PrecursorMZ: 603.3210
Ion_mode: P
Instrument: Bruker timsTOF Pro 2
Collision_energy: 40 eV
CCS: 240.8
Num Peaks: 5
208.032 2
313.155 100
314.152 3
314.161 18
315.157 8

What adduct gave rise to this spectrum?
[2M+Na]+
Formula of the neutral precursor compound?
C13H26N2O3S
Q: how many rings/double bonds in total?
2
